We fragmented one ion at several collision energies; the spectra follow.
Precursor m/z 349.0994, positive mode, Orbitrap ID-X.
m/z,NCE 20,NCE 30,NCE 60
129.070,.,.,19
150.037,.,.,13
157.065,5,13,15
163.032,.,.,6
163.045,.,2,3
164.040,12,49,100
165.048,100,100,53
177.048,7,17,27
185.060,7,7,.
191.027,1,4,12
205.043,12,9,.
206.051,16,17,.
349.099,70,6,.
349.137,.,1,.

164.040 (C8H8N2S+) becomes the base peak at high energy, while 165.048 (C8H9N2S+) holds that role at low energy.
Which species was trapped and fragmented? [M+H]+. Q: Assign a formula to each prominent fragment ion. 206.051 C10H10N2OS+, 205.043 C10H9N2OS+, 191.027 C9H7N2OS+, 177.048 C9H9N2S+, 165.048 C8H9N2S+, 164.040 C8H8N2S+, 157.065 C11H9O+, 150.037 C8H8NS+. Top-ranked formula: C20H16N2O2S. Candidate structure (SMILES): Cc1ccc2nc(NC(=O)COc3cccc4ccccc34)sc2c1.
